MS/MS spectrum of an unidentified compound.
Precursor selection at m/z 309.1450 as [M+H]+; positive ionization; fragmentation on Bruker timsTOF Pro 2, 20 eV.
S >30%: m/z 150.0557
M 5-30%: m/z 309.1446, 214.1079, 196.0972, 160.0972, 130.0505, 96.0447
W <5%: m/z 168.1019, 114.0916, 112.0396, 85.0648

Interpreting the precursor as [M+H]+ gives M = 309.1450 - 1.0073, i.e. 308.1377 Da.
Note: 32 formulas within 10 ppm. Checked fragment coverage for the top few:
C15H20N2O5 +1.6 ppm, 100%
C8H18ClFN10 -3.6 ppm, 89%
C13H17FN6O2 -6.4 ppm, 100%
Coverage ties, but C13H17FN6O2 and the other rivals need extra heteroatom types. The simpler C15H20N2O5 is right (+1.6 ppm; RDBE 7).
Here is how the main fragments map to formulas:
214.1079 C10H16NO4+, loss of C5H5NO
196.0972 C10H14NO3+, loss of C5H7NO2
150.0557 C8H8NO2+, loss of C7H13NO3
130.0505 C5H8NO3+, loss of C10H13NO2
96.0447 C5H6NO+, loss of C10H15NO4
Here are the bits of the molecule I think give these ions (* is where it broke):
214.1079 *CCC(=O)N(CC(=O)O)C1CCOCC1
196.0972 *CCC(=O)N(CC(*)=O)C1CCOCC1
150.0557 *C(=O)CCn1ccccc1=O
130.0505 *CCC(=O)N(*)CC(=O)O
Verdict: O=C(O)CN(C(=O)CCn1ccccc1=O)C1CCOCC1 (formula C15H20N2O5).
